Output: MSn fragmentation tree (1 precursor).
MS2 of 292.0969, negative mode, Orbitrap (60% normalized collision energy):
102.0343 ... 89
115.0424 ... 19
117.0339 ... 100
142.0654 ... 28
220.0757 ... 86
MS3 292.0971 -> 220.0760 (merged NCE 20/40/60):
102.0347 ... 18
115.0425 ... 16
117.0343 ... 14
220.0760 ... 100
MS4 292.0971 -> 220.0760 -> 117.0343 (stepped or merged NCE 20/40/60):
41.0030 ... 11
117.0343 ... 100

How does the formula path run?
C18H14NO3- -(C3H4O2)-> C15H10NO-
Q: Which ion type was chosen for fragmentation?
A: [M-H]-
Q: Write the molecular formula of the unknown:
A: C18H15NO3
Q: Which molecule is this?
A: oxaprozin
Q: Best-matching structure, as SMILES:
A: O=C(O)CCc1nc(-c2ccccc2)c(-c2ccccc2)o1
